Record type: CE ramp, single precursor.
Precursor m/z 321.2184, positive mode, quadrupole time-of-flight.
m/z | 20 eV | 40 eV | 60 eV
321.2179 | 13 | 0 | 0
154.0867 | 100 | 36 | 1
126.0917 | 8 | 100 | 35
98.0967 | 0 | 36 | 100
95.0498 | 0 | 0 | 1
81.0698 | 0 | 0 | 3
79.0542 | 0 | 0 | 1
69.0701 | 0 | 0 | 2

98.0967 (C6H12N+) becomes the base peak at high energy, while 154.0867 (C8H12NO2+) holds that role at low energy.
{"adduct": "[M+H]+", "fragments": "154.0867 C8H12NO2+; 126.0917 C7H12NO+; 98.0967 C6H12N+", "formula": "C18H28N2O3", "smiles": "O=C1CCCCCN1CC(=O)N1CC2(CCOCC2)C1C1CC1"}
